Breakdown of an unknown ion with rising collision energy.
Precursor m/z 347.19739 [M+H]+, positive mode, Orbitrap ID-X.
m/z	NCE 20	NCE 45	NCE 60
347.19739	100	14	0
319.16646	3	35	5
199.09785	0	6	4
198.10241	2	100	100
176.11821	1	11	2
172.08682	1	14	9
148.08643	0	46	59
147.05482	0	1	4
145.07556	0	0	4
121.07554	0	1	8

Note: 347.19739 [C20H23N6+] is the top peak at low CE, replaced by 198.10241 [C12H12N3+] once the energy is high.
Identify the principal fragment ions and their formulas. 319.16646 C18H19N6+; 198.10241 C12H12N3+; 176.11821 C10H14N3+; 172.08682 C10H10N3+; 148.08643 C8H10N3+
Identify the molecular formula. C20H22N6
Structure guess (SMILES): c1ccc2nc(N3CCN(c4cc(C5CCC5)ncn4)CC3)cnc2c1
